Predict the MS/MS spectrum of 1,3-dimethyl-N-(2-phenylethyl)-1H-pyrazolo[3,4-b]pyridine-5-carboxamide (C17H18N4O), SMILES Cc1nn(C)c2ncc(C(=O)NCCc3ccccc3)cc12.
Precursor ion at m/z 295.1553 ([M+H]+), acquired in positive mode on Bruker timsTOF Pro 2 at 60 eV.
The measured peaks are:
77.039	16	C6H5+
78.034	14
79.042	9
79.054	8	C6H7+
80.050	5
92.050	6
103.055	9	C8H7+
104.050	7
105.045	8
105.070	9	C8H9+
107.060	5
118.052	2
119.061	13
129.045	5	C8H5N2+
132.056	9	C7H6N3+
133.063	5	C9H9O+
146.072	42	C8H8N3+
147.079	100
174.066	4	C9H8N3O+
203.093	2	C10H11N4O+
CCS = 173.2
